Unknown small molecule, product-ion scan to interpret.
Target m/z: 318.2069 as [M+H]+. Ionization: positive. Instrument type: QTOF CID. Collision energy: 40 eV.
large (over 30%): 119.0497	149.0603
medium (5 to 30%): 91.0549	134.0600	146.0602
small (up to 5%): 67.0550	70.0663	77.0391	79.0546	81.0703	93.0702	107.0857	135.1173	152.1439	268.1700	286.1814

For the [M+H]+ case the neutral comes to 318.2069 - 1.0073 = 317.1996 Da.
Exam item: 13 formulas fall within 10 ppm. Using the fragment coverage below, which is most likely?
C12H27N7OS -0.5 ppm, 73%
C19H27NO3 +1.7 ppm, 98%
C14H28ClN5O +4.4 ppm, 61%
C13H28N5O2P +4.9 ppm, 28%
Formula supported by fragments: C19H27NO3, +1.7 ppm, RDBE 7.
Main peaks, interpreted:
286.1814 C18H24NO2+, loss of methanol (CH4O)
149.0603 C9H9O2+, loss of C10H19NO
146.0602 C9H8NO+, loss of C10H20O2
134.0600 C8H8NO+, loss of C11H20O2
119.0497 C8H7O+, loss of C11H21NO2
93.0702 C7H9+, loss of C12H19NO3
91.0549 C7H7+, loss of C12H21NO3; benzyl/tropylium
Assign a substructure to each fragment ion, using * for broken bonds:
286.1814 *Cc1ccccc1C(=O)N1CCCC1C1CCCCC1O
149.0603 *C(=O)c1ccccc1COC
119.0497 *c1ccccc1COC
93.0702 *Cc1ccccc1*
What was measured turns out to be N1(C(=O)c2ccccc2COC)CCCC1C1CCCCC1O, i.e. C19H27NO3.
